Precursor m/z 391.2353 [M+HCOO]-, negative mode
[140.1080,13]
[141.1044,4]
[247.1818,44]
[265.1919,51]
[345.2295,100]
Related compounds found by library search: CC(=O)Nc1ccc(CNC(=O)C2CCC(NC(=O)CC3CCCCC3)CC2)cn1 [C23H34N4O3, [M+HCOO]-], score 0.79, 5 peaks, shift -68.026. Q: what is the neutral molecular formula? C19H30N4O2. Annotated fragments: 345.2295 C19H29N4O2-, 265.1919 C15H25N2O2-, 247.1818 C15H23N2O-, 141.1044 C7H13N2O-, 140.1080 C8H14NO-. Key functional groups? amide; imidazole. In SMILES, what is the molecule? O=C(CC1CCCCC1)NC1CCC(C(=O)NCc2ncc[nH]2)CC1. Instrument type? Bruker timsTOF Pro 2. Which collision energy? stepped 20/40/60 eV. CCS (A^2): 210.3.
